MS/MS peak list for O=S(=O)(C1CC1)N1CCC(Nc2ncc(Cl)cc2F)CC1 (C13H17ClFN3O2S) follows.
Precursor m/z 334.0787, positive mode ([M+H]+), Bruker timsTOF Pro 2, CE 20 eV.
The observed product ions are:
334.0790 1.00 [C13H18ClFN3O2S+], 188.0743 0.99 [C8H14NO2S+], 147.0123 0.07 [C5H5ClFN2+], 134.0274 0.61 [C4H8NO2S+], 124.1124 0.08
Collision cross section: 169.3
